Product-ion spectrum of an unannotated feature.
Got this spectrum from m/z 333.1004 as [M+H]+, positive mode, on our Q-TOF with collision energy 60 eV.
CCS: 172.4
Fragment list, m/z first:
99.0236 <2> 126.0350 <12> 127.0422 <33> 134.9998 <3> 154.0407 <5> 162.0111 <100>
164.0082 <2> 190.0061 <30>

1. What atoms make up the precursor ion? C17H18ClN2O3+
2. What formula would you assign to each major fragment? 190.0061 C10H5ClNO+, 162.0111 C9H5ClN+, 127.0422 C9H5N+, 126.0350 C9H4N+
3. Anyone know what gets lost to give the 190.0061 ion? C7H13NO2
4. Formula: C17H17ClN2O3
5. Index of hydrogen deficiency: 10
6. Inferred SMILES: CC1CC(C(=O)O)CN(C(=O)c2cc(Cl)cc3cccnc23)C1
